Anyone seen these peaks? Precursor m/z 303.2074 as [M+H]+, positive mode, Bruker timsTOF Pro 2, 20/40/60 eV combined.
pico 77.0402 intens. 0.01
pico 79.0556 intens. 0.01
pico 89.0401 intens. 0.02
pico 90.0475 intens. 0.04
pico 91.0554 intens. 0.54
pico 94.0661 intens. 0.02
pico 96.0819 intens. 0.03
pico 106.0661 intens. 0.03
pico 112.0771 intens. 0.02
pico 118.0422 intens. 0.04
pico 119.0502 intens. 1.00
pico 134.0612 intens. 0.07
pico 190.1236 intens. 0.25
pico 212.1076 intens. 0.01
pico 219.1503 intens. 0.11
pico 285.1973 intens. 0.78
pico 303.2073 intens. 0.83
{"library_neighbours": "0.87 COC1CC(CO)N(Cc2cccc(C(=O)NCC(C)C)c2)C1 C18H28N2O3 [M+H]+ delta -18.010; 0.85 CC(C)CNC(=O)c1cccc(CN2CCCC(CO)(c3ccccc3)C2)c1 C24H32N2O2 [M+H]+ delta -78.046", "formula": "C18H26N2O2", "fragments": "285.1973 C18H25N2O+; 219.1503 C13H19N2O+; 190.1236 C12H16NO+; 134.0612 C8H8NO+; 119.0502 C8H7O+; 118.0422 C8H6O+; 91.0554 C7H7+; 90.0475 C7H6+", "diagnostic_ions": "91.0554 = benzyl/tropylium", "name": "3-({7-hydroxy-5-azaspiro[2.4]heptan-5-yl}methyl)-N-(2-methylpropyl)benzamide", "smiles": "CC(C)CNC(=O)c1cccc(CN2CC(O)C3(CC3)C2)c1"}
